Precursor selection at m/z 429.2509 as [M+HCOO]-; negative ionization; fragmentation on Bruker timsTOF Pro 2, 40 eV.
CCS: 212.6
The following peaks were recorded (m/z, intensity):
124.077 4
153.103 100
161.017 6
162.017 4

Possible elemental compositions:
C22H32N4O2 (+0.4 ppm), C15H37N4O5P (+6.6 ppm), C14H33FN6O5 (+7.9 ppm); 36 CHNOPSFCl formulas within 10 ppm
Write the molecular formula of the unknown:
C22H32N4O2
Ion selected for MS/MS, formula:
C23H33N4O4-
What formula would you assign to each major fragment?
153.103 C8H13N2O-; 124.077 C7H10NO-
Present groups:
lactam; tertiary amine; urea; benzene ring; piperidine; piperazine
Any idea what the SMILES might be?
O=C1CN(C(=O)NC2CCN(CCc3ccccc3)CC2)C2CCCCC2N1
